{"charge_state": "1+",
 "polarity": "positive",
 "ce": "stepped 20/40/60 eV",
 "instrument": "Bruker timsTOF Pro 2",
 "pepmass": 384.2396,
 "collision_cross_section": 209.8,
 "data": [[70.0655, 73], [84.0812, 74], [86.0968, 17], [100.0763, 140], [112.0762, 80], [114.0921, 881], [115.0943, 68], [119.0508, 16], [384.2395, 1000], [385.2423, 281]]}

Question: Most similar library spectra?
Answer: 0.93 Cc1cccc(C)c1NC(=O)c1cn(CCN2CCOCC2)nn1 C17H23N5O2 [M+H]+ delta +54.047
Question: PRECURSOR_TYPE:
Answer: [M+H]+
Question: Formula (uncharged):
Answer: C21H29N5O2
Question: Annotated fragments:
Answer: 114.0921 C6H12NO+; 112.0762 C6H10NO+; 100.0763 C5H10NO+; 84.0812 C5H10N+; 70.0655 C4H8N+
Question: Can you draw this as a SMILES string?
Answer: O=C(Nc1cnn(CCN2CCOCC2)c1)c1cccc(CN2CCCC2)c1
Question: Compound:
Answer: N-{1-[2-(morpholin-4-yl)ethyl]-1H-pyrazol-4-yl}-3-[(pyrrolidin-1-yl)methyl]benzamide
